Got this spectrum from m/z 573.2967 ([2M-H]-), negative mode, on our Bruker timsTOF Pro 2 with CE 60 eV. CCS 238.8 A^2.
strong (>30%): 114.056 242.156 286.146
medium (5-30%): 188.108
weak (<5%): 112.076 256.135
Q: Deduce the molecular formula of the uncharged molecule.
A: C17H21NO3
Q: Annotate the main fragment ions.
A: 286.146 C17H20NO3-; 242.156 C16H20NO-; 188.108 C12H14NO-; 114.056 C5H8NO2-; 112.076 C6H10NO-
Q: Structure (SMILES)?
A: O=C(O)C1CCN(C(=O)CC2CCc3ccccc3C2)C1
